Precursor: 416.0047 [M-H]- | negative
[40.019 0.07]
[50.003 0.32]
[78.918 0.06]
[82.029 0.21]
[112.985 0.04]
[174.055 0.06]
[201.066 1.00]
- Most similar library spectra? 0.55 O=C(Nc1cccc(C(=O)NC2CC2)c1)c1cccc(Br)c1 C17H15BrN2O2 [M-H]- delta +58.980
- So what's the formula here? C18H13BrFN3O3
- Can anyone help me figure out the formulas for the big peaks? 201.066 C11H9N2O2-
- Substructure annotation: amide; methoxy; benzene ring; aryl fluoride; aryl bromide
- Structure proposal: COc1cc(=O)n(-c2ccccc2)nc1C(=O)Nc1ccc(Br)cc1F
- Instrument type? Orbitrap ID-X
- Energy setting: 30% (normalized)
